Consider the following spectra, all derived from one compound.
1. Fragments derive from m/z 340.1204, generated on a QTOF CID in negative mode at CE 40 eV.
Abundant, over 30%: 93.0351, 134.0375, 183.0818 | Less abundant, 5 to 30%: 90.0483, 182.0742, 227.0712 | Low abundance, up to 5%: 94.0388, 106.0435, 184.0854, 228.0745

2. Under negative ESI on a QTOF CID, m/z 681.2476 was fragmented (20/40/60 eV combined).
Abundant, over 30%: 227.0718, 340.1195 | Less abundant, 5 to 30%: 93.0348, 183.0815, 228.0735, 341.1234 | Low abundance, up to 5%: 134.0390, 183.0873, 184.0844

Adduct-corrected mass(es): 341.1277 from 340.1204 as [M-H]-, 341.1274 from 681.2476 as [2M-H]-.
Q: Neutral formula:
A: C19H19NO5
Q: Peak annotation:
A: from the [M-H]- precursor, 183.0818 C13H11O-, 182.0742 C13H10O-, 134.0375 C8H6O2-, 93.0351 C6H5O-, 90.0483 C7H6-
Q: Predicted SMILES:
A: O=C(O)C1COCCN1C(=O)c1ccc(COc2ccccc2)cc1
